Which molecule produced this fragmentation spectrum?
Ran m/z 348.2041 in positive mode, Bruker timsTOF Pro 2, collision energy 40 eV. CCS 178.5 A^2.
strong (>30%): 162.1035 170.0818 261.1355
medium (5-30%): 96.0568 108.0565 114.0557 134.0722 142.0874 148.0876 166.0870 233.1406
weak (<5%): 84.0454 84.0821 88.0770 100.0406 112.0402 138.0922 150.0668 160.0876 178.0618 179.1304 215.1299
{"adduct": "[M+H]+", "formula": "C17H25N5O3", "smiles": "O=C(CCC(=O)N1CCC(Nc2cccnn2)CC1)N1CCOCC1"}
